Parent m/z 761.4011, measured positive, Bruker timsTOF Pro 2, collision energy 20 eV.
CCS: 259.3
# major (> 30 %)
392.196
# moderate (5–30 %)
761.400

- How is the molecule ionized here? [2M+Na]+
- Write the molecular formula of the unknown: C21H27N3O3
